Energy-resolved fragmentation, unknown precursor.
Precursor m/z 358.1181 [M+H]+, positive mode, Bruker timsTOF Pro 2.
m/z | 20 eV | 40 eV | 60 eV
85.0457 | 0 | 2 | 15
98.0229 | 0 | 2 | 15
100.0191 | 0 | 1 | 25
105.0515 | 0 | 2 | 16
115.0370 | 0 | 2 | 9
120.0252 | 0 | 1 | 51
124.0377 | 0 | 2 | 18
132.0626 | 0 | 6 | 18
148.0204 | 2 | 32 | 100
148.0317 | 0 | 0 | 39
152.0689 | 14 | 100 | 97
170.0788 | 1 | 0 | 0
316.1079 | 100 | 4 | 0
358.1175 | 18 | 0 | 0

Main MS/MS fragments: 316.1079 C14H14F4N3O+, 152.0689 C6H9F3N+, 132.0626 C6H8F2N+, 124.0377 C4H5F3N+, 120.0252 C4H4F2NO+, 105.0515 C5H7F2+, 100.0191 C4H3FNO+. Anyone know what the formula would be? C16H15F4N3O2. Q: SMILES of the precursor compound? CC(=O)N1CC(NC(=O)c2ccc(F)c(C#N)c2)CCC1C(F)(F)F.
